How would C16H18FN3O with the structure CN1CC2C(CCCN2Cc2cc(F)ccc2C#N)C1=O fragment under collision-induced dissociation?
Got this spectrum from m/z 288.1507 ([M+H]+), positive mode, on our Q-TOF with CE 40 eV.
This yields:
intense [>30%] at m/z 110.060 [C6H8NO+]; 134.041 [C8H5FN+]; 138.092 [C8H12NO+]; 96.045 [C5H6NO+].
moderate [5-30%] at m/z 136.056 [C8H7FN+]; 97.052 [C5H7NO+]; 163.067 [C9H8FN2+]; 83.072 [C5H9N+]; 137.107 [C8H13N2+]; 217.114 [C13H14FN2+].
Collision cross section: 162.7
